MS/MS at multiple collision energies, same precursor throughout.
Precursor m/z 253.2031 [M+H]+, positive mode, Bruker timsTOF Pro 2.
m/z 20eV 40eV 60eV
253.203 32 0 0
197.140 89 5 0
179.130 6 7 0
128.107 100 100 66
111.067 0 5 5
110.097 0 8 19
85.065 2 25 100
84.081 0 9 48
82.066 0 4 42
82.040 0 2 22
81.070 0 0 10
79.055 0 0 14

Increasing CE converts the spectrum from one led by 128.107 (C7H14NO+) to one led by 85.065 (C5H9O+).
fragments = 197.140 C9H17N4O+; 128.107 C7H14NO+; 110.097 C7H12N+; 85.065 C5H9O+; 84.081 C5H10N+; 82.066 C5H8N+; 82.040 C3H4N3+; 81.070 C6H9+
formula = C13H24N4O
smiles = n1(C(C)(C)C)ncnc1CN1CCC(C(C)O)C1
